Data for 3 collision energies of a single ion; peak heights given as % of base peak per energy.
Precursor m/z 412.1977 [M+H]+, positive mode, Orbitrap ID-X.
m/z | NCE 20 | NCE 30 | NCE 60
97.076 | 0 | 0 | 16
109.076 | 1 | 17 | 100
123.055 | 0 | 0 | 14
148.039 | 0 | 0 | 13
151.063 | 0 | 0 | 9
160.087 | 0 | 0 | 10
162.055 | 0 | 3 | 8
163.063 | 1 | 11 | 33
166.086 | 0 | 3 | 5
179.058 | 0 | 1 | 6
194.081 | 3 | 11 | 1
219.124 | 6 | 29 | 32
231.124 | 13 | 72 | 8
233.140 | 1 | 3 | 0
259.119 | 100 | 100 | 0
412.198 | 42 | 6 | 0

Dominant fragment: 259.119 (C13H15N4O2+) at low energy, 109.076 (C6H9N2+) at high energy.
- What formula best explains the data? C21H25N5O4
- Any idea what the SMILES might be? COc1ccc(NC(=O)Cn2c(-n3nc(C)cc3C)nc(C)c(C)c2=O)c(OC)c1
